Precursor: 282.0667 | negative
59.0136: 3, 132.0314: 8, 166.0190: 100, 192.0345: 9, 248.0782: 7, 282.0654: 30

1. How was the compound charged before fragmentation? [M-H]-
2. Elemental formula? C10H13N5O3S
3. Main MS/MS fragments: 248.0782 C10H10N5O3-, 192.0345 C7H6N5S-, 166.0190 C5H4N5S-, 132.0314 C5H2N5-, 59.0136 C2H3O2-
4. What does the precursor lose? H2S (hydrogen sulfide) to 248.0782
5. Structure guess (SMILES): Nc1nc(S)c2ncn(C3CC(O)C(CO)O3)c2n1
6. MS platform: Orbitrap ID-X
7. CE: NCE 30%
